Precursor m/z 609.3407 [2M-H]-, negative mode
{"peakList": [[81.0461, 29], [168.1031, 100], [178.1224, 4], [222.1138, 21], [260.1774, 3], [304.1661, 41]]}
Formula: C16H23N3O3
Rdbe: 7
Smiles: O=C(O)C1CCN(C(=O)CCn2cc(C)cn2)C2CCCC12
Instrument: Bruker timsTOF Pro 2
Collision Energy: 60 eV
Ccs: 247.3
